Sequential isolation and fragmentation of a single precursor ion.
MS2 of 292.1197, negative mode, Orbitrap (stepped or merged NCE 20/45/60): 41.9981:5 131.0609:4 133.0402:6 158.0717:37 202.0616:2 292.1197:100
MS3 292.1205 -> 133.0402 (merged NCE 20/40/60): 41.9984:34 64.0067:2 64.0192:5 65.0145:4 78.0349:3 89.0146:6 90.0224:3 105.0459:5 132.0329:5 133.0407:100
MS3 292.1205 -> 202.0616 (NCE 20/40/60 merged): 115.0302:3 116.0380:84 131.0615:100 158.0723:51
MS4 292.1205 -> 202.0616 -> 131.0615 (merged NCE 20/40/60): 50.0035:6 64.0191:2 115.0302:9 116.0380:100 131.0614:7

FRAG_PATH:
C16H14N5O- -(C9H9N3)-> C7H5N2O-
The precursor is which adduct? [M-H]-. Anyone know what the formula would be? C16H15N5O. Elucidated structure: Cc1cc(NC(=O)c2cncc(-c3cnn(C)c3)c2)ccn1.
